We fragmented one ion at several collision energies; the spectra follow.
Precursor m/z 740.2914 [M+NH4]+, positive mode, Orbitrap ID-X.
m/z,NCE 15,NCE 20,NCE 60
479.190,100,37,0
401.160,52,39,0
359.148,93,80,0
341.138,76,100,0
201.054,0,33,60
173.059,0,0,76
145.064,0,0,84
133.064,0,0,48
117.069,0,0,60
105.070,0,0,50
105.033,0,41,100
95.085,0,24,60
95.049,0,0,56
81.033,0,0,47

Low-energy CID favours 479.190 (C24H31O10+), whereas high-energy CID favours 105.033 (C7H5O+).
1. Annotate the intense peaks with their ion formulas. 479.190 C24H31O10+; 105.033 C7H5O+; 95.049 C6H7O+; 81.033 C5H5O+
2. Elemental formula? C38H42O14
3. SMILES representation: C=C1C(OC(=O)c2ccccc2)C(O)C(=O)C(C)(C)C2OC2C(C)C(=O)C2(OC(C)=O)C(C1OC(=O)c1ccccc1)C(OC(C)=O)C(C)(O)C2O
4. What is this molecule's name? Kansuinine B
